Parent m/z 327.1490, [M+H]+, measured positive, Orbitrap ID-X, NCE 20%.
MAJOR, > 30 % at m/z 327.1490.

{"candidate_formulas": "C22H18N2O (-0.6 ppm), C14H28ClO4P (+1.1 ppm), C13H24ClFN2O4 (+2.6 ppm), C15H15FN8 (+4.1 ppm), C11H20F2N4O5 (+4.7 ppm); 23 CHNOPSFCl formulas within 5 ppm", "formula": "C22H18N2O"}
